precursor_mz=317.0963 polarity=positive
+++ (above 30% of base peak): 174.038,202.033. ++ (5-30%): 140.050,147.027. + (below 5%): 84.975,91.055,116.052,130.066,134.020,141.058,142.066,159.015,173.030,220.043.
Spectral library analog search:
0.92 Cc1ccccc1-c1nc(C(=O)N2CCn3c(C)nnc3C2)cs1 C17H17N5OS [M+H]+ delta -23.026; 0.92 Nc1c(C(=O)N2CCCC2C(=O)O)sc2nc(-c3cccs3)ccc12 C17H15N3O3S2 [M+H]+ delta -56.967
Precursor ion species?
[M+H]+
Molecule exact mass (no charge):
316.0882
Which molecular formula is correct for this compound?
C16H16N2O3S
Ion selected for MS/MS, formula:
C16H17N2O3S+
Peak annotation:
202.033 C11H8NOS+, 174.038 C10H8NS+, 173.030 C10H7NS+
Anyone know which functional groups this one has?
carboxylic acid; amide; benzene ring; thiazole
Candidate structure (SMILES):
Cc1ccccc1-c1nc(C(=O)N(CC(=O)O)C2CC2)cs1
Identify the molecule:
2-{N-cyclopropyl-1-[2-(2-methylphenyl)-1,3-thiazol-4-yl]formamido}acetic acid
Instrument:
Bruker timsTOF Pro 2
Energy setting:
40 eV
Collision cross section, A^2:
173.0
